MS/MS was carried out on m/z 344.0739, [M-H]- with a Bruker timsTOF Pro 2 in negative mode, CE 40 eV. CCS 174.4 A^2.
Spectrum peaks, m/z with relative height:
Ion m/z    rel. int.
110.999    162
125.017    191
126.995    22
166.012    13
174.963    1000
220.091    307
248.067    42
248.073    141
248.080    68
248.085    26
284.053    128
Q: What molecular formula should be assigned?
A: C15H20ClNO4S
Q: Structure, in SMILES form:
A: COC(=O)C1(NS(=O)(=O)c2cccc(Cl)c2)CCCCCC1
